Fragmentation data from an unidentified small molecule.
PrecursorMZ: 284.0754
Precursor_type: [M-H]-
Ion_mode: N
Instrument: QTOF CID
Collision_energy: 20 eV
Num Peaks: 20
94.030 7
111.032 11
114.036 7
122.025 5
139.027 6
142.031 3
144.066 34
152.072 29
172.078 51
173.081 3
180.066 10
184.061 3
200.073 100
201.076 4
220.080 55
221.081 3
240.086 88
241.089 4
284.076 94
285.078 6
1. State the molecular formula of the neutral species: C10H14F3NO5
2. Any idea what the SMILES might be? O=C(O)CC1COCCN1C(=O)COCC(F)(F)F
